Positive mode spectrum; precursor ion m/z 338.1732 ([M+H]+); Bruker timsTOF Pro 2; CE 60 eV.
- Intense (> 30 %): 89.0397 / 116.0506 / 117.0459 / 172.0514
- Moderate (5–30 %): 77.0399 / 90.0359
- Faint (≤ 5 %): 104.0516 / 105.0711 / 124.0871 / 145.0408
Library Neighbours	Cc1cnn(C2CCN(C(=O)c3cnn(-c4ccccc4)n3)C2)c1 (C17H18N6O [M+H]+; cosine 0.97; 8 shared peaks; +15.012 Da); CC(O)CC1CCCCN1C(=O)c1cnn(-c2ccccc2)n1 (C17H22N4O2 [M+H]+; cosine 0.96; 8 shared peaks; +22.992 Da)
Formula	C17H19N7O
Smiles	CC(C)c1nnc2n1CCN(C(=O)c1cnn(-c3ccccc3)n1)C2
Name	2-phenyl-4-[3-(propan-2-yl)-5H,6H,7H,8H-[1,2,4]triazolo[4,3-a]pyrazine-7-carbonyl]-2H-1,2,3-triazole
